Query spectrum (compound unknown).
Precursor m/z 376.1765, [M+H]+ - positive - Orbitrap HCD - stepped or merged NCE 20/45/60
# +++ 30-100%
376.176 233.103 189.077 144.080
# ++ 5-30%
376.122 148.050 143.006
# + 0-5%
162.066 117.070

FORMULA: C21H21N5O2
SMILES: O=c1c2cnc(N3CCOCC3)nc2ccn1CCc1c[nH]c2ccccc12
